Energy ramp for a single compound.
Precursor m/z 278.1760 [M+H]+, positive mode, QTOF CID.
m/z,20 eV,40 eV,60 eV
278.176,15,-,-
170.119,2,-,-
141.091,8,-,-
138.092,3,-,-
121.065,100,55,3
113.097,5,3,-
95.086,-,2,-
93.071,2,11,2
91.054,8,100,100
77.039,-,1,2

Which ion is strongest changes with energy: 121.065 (C8H9O+) at the low end, 91.054 (C7H7+) at the high end.
FORMULA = C16H23NO3
SMILES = CCC1OCCCC1C(=O)NCc1ccccc1OC
NAME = 2-ethyl-N-[(2-methoxyphenyl)methyl]oxane-3-carboxamide
